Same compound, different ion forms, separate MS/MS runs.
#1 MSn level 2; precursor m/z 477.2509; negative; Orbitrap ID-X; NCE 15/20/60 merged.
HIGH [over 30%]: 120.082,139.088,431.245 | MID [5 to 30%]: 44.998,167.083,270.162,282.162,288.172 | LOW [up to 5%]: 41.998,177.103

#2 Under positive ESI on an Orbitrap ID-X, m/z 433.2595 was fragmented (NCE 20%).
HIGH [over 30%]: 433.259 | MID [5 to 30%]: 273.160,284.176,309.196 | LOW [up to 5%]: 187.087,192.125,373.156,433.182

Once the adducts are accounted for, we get 432.2527 from 477.2509 as [M+HCOO]-, 432.2522 from 433.2595 as [M+H]+.
- What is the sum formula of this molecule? C26H32N4O2
- Which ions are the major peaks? from the [M+H]+ precursor, 284.176 C17H22N3O+; 273.160 C16H21N2O2+; 192.125 C11H16N2O+
- Top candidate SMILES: Cc1cc(C)cc(NC(=O)CN2CCC(C(=O)NCCc3c[nH]c4ccccc34)CC2)c1
